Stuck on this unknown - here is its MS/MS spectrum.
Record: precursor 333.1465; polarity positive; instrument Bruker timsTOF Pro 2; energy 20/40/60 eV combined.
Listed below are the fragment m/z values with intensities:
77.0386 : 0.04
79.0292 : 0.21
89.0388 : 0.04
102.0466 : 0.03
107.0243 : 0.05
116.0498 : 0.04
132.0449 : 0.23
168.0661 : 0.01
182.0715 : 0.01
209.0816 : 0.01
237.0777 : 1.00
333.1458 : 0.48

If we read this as [M+H]+, the neutral should be 333.1465 - 1.0073 = 332.1392 Da.
Searched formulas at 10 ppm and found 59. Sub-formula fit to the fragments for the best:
C15H25FN2OS2 0.0 ppm, 82%
C10H18ClFN10 +1.1 ppm, 96%
C18H16N6O +2.0 ppm, 99%
C14H21FN2O6 +2.6 ppm, 83%
C18H24N2S2 +3.4 ppm, 81%
Coverage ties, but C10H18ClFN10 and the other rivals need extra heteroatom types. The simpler C18H16N6O is right (+2.0 ppm; RDBE 14).
With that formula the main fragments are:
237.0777 C13H9N4O+, loss of C5H8N2
89.0388 C7H5+, loss of C11H12N6O
79.0292 C4H3N2+, loss of C14H14N4O
77.0386 C6H5+, loss of C12H12N6O; phenyl
Parts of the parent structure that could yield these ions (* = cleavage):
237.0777 *Cc1cccc(-c2noc(-c3cnccn3)n2)c1
89.0388 *Cc1cccc(*)c1
79.0292 *c1cnccn1
77.0386 *c1cccc(*)c1
Record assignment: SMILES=Cc1cc(C)n(Cc2cccc(-c3noc(-c4cnccn4)n3)c2)n1; formula=C18H16N6O
